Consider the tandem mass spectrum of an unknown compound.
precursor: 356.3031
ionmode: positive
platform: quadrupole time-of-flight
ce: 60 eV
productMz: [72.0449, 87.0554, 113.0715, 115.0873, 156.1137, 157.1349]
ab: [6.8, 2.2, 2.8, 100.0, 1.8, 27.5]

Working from [M+H]+: M = 356.3031 - 1.0073 = 355.2958 Da.
Within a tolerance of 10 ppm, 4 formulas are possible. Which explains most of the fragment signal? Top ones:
C18H37N5O2 +3.1 ppm, 100%
C13H35F2N9 -7.1 ppm, 0%
C23H37N3 -8.2 ppm, 0%
Under C18H37N5O2, m/z 115.0873 reads as C5H11N2O+; under C23H37N3 it has no valid formula.
Formula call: C18H37N5O2 | +3.1 ppm | RDBE 3
Subformula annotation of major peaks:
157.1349 C8H17N2O+, loss of C10H21N3O
115.0873 C5H11N2O+, loss of C13H27N3O
72.0449 C3H6NO+, loss of C15H32N4O
Structure: CCN(C(=O)NCCN1CCN(C(=O)N(CC)C(C)C)CC1)C(C)C (C18H37N5O2).
